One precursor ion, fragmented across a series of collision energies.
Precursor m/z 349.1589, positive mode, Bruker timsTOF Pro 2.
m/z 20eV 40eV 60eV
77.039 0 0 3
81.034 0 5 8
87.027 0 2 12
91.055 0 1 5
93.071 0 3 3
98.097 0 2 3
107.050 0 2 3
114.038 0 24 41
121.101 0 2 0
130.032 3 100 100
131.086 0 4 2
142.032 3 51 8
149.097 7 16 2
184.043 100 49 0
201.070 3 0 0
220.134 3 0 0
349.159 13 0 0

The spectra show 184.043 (C8H10NO2S+) as the strongest signal at low energy, with 130.032 (C5H8NOS+) taking its place at high energy.
ADDUCT: [M+H]+
FRAGMENTS: 184.043 C8H10NO2S+; 149.097 C10H13O+; 142.032 C6H8NOS+; 130.032 C5H8NOS+; 114.038 C5H8NS+
FORMULA: C18H24N2O3S
SMILES: n1(CCC(=O)N2CCC(C)CC2c2ccco2)c(C)c(C)sc1=O
